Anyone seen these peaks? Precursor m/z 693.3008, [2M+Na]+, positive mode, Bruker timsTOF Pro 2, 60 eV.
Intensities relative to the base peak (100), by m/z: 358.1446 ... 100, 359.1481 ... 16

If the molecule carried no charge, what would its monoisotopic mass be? 335.1555
Neutral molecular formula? C18H25NO3S
